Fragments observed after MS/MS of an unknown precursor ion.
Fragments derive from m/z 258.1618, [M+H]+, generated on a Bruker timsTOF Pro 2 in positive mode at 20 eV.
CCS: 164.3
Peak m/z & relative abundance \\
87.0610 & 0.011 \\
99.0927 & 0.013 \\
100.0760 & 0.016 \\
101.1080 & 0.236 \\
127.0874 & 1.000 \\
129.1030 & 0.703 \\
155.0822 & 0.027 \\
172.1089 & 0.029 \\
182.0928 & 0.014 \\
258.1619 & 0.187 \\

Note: [M+H]+ assumed; M = 258.1618 - 1.0073 = 257.1545 Da.
How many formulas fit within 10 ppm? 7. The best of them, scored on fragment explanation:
C12H20FN3O2 +2.2 ppm, 99%
C9H21F2N3O3 -2.2 ppm, 12%
C12H23N3OS -6.5 ppm, 95%
C15H19N3O +6.7 ppm, 95%
A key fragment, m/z 172.1089, matches C7H14N3O2+ derived from C12H20FN3O2 and has no counterpart in C15H19N3O.
Fragment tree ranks C12H20FN3O2 first (+2.2 ppm, RDBE 4).
Formulas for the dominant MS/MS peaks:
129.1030 C6H13N2O+, loss of C6H8FNO
127.0874 C6H11N2O+, loss of C6H10FNO
101.1080 C5H13N2+, loss of C7H8FNO2
All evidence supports C12H20FN3O2 with the connectivity CCN1CCN(C(=O)NC2CC(C)(F)C2)CC1=O.
